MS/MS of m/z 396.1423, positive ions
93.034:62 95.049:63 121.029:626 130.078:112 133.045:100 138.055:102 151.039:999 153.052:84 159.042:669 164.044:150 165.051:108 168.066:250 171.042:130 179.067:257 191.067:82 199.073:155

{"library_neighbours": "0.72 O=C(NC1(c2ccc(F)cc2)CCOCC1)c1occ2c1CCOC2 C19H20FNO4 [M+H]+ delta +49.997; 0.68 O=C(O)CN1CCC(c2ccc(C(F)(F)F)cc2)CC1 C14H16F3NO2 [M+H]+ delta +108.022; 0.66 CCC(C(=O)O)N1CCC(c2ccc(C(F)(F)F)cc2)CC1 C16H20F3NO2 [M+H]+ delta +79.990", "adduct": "[M+H]+", "neutral_mass": "395.1344", "formula": "C20H20F3NO4", "fragments": "199.073 C11H10F3+, 179.067 C11H9F2+, 159.042 C8H6F3+, 151.039 C8H7O3+, 121.029 C7H5O2+", "groups": "amide; benzene ring; furan; trifluoromethyl", "smiles": "O=C(NC1(c2cccc(C(F)(F)F)c2)CCOCC1)c1occ2c1CCOC2", "instrument": "Bruker timsTOF Pro 2", "collision_energy": "60 eV", "ccs": "191.1"}
